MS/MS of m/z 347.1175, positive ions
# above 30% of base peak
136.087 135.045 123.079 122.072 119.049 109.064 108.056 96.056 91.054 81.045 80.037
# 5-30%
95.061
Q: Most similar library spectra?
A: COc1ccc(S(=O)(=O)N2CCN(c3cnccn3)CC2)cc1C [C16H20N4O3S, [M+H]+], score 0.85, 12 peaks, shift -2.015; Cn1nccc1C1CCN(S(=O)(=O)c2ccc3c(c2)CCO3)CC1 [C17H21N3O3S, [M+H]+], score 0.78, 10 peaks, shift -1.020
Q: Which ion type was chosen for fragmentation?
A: [M+H]+
Q: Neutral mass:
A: 346.1100
Q: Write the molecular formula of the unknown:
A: C16H18N4O3S
Q: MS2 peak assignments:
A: 136.087 C7H10N3+; 122.072 C6H8N3+; 119.049 C8H7O+; 108.056 C5H6N3+; 96.056 C4H6N3+; 91.054 C7H7+; 81.045 C4H5N2+; 80.037 C4H4N2+
Q: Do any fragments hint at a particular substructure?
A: 91.054 = benzyl/tropylium
Q: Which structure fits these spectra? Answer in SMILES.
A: O=S(=O)(c1ccc2c(c1)CCO2)N1CCN(c2cnccn2)CC1
Q: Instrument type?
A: Bruker timsTOF Pro 2
Q: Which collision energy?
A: 60 eV
Q: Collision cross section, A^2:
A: 181.2
